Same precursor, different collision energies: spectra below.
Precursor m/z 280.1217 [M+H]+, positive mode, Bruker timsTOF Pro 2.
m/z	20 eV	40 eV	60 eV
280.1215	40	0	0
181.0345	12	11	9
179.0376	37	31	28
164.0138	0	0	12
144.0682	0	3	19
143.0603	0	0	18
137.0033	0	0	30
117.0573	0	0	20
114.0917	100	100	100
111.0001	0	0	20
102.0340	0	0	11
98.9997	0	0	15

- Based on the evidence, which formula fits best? C14H18ClN3O
- Which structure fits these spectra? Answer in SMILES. CC1COCCN1Cc1nc2cc(Cl)ccc2n1C
